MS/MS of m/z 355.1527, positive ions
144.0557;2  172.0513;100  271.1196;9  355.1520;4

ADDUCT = [M+H]+
NEUTRAL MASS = 354.1440
FORMULA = C17H18N6O3
PRECURSOR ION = C17H19N6O3+
FRAGMENTS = 271.1196 C14H15N4O2+, 172.0513 C9H6N3O+
SMILES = Cc1noc(C2C(C)OCCN2C(=O)c2cccc(-c3ncn[nH]3)c2)n1
INSTRUMENT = Bruker timsTOF Pro 2
COLLISION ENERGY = 20 eV
CCS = 181.4
